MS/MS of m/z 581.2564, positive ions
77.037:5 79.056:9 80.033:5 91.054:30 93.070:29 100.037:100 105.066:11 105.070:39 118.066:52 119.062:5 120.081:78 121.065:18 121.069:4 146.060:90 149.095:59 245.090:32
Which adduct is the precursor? [2M+H]+
Molecular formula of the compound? C13H17F3N2O2
For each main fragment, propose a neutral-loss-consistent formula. 149.095 C10H13O+; 146.060 C9H8NO+; 120.081 C8H10N+; 105.070 C8H9+; 100.037 C2H5F3N+
Please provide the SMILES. CCOCc1ccc(CNC(=O)NCC(F)(F)F)cc1
Instrument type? Bruker timsTOF Pro 2
CE: 60 eV
CCS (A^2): 223.1
